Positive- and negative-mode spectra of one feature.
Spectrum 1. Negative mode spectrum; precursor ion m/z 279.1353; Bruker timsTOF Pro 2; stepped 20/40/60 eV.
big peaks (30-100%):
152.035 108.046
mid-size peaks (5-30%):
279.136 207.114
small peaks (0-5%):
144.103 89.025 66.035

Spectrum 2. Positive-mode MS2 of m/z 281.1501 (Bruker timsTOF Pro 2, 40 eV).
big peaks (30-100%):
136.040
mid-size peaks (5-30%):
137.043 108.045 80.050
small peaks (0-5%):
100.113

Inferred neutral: 280.1426 from 279.1353 as [M-H]-; 280.1428 from 281.1501 as [M+H]+
- Molecular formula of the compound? C14H20N2O4
- Annotate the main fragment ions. from the [M-H]- precursor, 207.114 C11H15N2O2-, 152.035 C7H6NO3-, 108.046 C6H6NO-, 66.035 C4H4N-
- Proposed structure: Cc1ccc(C(=O)OC(C)C(=O)NC(C)(C)C)c(=O)[nH]1
